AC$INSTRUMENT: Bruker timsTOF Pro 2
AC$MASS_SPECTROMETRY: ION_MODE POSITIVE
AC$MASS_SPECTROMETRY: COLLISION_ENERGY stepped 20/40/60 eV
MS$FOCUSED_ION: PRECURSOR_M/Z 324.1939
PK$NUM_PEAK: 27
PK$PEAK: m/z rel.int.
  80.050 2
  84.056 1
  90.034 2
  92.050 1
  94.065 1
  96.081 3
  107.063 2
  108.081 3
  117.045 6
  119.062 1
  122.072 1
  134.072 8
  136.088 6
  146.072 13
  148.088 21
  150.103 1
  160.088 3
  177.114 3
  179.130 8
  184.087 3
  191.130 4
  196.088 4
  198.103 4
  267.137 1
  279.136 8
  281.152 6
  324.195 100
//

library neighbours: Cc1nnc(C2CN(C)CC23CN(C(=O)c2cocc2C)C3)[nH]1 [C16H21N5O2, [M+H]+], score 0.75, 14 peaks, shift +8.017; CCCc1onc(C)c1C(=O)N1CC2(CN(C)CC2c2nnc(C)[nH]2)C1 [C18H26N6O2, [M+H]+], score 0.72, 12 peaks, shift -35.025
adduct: [M+H]+
formula: C17H21N7
rdbe: 11
smiles: Cc1nc(C2CN(C)CC23CN(c2ccc(C#N)c(C)n2)C3)n[nH]1
